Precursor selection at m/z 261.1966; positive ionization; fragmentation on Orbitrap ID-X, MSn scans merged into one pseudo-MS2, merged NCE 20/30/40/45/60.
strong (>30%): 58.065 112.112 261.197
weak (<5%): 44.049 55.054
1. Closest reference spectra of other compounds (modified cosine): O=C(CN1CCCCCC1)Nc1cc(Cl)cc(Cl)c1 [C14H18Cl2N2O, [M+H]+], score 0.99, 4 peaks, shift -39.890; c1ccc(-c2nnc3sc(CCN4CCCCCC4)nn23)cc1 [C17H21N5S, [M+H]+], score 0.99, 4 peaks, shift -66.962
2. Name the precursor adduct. [M+H]+
3. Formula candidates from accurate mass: C16H24N2O (+1.8 ppm), C13H25FN2O2 (-2.6 ppm), C14H29O2P (-4.6 ppm)
4. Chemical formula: C16H24N2O
5. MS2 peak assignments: 112.112 C7H14N+, 58.065 C3H8N+, 55.054 C4H7+
6. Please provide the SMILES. Cc1cccc(C)c1NC(=O)CN1CCCCCC1
7. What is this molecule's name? Pincainide
